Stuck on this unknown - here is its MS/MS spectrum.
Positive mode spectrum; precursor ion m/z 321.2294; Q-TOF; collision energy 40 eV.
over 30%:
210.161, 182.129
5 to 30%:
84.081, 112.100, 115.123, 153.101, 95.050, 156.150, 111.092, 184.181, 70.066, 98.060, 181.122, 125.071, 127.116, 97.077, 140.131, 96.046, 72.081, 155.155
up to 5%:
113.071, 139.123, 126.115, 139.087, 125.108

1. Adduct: [M+H]+
2. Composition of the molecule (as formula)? C17H28N4O2
3. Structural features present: tertiary amine; urea; piperazine; pyrrolidine; furan
4. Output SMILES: CCN1CCN(C2CCN(C(=O)NCCc3ccco3)C2)CC1
